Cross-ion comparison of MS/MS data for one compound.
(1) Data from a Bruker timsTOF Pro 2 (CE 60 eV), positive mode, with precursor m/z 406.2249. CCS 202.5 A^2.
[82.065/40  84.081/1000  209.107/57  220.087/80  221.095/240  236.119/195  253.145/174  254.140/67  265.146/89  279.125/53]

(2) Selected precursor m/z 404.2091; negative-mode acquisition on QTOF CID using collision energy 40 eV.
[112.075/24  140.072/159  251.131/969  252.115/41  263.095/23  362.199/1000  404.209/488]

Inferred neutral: 405.2176 from 406.2249 as [M+H]+, 405.2164 from 404.2091 as [M-H]-
Give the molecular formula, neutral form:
C23H27N5O2
Identify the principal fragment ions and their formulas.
from the [M+H]+ precursor, 265.146 C16H17N4+, 253.145 C15H17N4+, 236.119 C15H14N3+, 220.087 C14H10N3+, 84.081 C5H10N+
Predicted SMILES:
CC(=O)N1CCC(C)(C(=O)Nc2ncnc3c2c(C)c(C)n3-c2cccc(C)c2)C1
